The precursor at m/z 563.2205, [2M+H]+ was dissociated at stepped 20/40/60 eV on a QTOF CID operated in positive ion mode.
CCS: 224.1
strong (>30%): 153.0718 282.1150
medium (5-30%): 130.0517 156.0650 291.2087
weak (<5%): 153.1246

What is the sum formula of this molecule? C14H16FNO4
Assign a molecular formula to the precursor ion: C28H33F2N2O8+
Top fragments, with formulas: 156.0650 C7H10NO3+; 130.0517 C5H8NO3+
In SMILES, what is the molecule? COc1ccc(C(C)N2CC(C(=O)O)CC2=O)cc1F
